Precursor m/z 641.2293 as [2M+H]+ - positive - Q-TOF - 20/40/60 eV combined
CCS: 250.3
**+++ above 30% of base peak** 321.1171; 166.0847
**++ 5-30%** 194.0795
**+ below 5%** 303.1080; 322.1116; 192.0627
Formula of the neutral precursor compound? C12H15F3N4O3
